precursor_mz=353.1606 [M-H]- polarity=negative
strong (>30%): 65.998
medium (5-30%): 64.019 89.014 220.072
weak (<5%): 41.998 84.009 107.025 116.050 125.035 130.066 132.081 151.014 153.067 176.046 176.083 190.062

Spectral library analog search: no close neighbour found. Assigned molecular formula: C19H22N4O3. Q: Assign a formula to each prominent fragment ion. 220.072 C10H10N3O3-, 132.081 C9H10N-, 116.050 C8H6N-, 89.014 C5HN2-, 64.019 C4H2N-. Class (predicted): Indoles and derivatives. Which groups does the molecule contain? amide, benzene ring, morpholine, pyrimidine. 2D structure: CC1Cc2ccccc2N1C(=O)Cc1nc(=O)cc(N2CCOCC2)[nH]1. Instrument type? Orbitrap ID-X. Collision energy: NCE 60%.
